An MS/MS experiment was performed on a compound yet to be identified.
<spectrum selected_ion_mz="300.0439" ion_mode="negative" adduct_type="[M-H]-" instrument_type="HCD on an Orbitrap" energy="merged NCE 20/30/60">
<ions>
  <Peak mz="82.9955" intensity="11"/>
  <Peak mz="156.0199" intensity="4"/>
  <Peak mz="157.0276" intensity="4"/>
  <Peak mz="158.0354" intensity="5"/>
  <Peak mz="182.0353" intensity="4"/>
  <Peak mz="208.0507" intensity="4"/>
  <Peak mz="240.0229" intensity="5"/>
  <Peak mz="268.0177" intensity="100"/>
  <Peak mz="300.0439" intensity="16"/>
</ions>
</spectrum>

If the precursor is [M-H]-, then M = 300.0439 + 1.0073 = 301.0512 Da.
There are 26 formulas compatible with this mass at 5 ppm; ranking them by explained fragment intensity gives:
C14H11N3O3S -3.1 ppm, 100%
C14H8F5NO -4.7 ppm, 86%
C13H13ClFNO4 -1.8 ppm, 77%
C8H10F3N3O6 -3.3 ppm, 77%
Checked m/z 82.9955 again - fits C4H3S- under C14H11N3O3S, nothing fits under C14H8F5NO.
Best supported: C14H11N3O3S, mass error -3.1 ppm, RDBE 11.
Taking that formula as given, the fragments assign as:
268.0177 C13H6N3O2S-, loss of methanol (CH4O)
240.0229 C12H6N3OS-, loss of C2H4O2
158.0354 C8H4N3O-, loss of C6H6O2S
157.0276 C8H3N3O-, loss of C6H7O2S
156.0199 C8H2N3O-, loss of C6H8O2S
82.9955 C4H3S-, loss of C10H7N3O3
Hit: nocodazole, C14H11N3O3S, COC(=O)Nc1nc2ccc(C(=O)c3cccs3)cc2[nH]1
Chemotaxonomic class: Benzimidazoles
